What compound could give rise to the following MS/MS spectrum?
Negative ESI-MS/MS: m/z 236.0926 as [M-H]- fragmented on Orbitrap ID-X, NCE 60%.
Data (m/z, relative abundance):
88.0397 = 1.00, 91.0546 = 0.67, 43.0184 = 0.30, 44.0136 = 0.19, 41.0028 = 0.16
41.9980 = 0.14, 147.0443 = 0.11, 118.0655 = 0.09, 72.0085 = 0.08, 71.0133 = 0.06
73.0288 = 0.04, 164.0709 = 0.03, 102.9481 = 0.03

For [M-H]- the neutral molecule weighs 236.0926 + 1.0073 = 237.0999.
Considering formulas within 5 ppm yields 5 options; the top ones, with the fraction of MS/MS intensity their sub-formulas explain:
C10H17F2NOS -0.1 ppm, 50%
C12H15NO4 -1.0 ppm, 99%
C7H16ClN5O2 +2.6 ppm, 73%
C6H16N5O3P +3.4 ppm, 99%
C13H16FNS +4.8 ppm, 26%
Tied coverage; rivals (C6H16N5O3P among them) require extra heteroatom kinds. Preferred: C12H15NO4, -1.0 ppm, RDBE 6.
Annotated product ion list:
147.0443 C9H7O2-, loss of C3H7NO2
91.0546 C7H7-, loss of C5H7NO4
88.0397 C3H6NO2-, loss of C9H8O2
44.0136 CH2NO-, loss of C11H12O3
43.0184 C2H3O-, loss of C10H11NO3
41.9980 CNO-, loss of C11H14O3; cyanate
41.0028 C2HO-, loss of C10H13NO3
Cleaved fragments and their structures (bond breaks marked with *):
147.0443 *C(Cc1ccccc1)C(=O)O
91.0546 *Cc1ccccc1
88.0397 *NC(=O)C(C)O
Annotated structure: N-lactoyl-phenylalanine (C12H15NO4), CC(O)C(=O)NC(Cc1ccccc1)C(=O)O
Biosynthetic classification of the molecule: Amino acids and Peptides / Small peptides / Dipeptides
Source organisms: Mus musculus, Homo sapiens and others
